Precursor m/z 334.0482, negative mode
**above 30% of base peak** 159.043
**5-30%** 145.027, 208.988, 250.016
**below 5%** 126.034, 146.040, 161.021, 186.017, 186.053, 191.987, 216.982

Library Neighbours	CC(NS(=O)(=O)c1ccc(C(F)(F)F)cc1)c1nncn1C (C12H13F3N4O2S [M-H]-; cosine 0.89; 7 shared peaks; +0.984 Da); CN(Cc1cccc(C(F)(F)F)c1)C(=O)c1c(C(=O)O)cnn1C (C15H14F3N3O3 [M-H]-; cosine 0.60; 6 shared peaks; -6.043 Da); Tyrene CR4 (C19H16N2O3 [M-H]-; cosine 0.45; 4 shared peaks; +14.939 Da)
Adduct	[M-H]-
Formula	C12H12F3N3O3S
Smiles	Cc1noc(C(C)NS(=O)(=O)c2cccc(C(F)(F)F)c2)n1
Name	N-[1-(3-methyl-1,2,4-oxadiazol-5-yl)ethyl]-3-(trifluoromethyl)benzene-1-sulfonamide
Instrument	Bruker timsTOF Pro 2
Collision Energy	40 eV
Ccs	165.7
